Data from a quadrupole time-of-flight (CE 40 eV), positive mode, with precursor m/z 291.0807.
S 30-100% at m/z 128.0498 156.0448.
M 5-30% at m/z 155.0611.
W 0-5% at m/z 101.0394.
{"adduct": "[M+H]+", "formula": "C14H14N2O3S", "rdbe": "9", "smiles": "O=C(NC1CCS(=O)(=O)C1)c1cccc2cccnc12", "name": "N-(1,1-dioxo-1lambda6-thiolan-3-yl)quinoline-8-carboxamide"}
